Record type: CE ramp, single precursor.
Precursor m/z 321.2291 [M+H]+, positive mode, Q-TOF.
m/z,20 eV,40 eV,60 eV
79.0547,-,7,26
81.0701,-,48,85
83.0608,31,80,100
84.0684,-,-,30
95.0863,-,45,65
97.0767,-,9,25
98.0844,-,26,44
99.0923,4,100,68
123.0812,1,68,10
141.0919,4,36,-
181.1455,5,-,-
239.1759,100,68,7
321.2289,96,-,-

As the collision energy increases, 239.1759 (C13H23N2O2+) gives way to 83.0608 (C4H7N2+) as the dominant ion.
{"fragments": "239.1759 C13H23N2O2+; 141.0919 C8H13O2+; 123.0812 C8H11O+; 99.0923 C5H11N2+; 98.0844 C5H10N2+; 97.0767 C5H9N2+; 95.0863 C7H11+; 84.0684 C4H8N2+", "formula": "C17H28N4O2", "smiles": "C1(C)CCC(CCC(=O)N2CCN(C)C(c3nccn3C)C2)O1"}
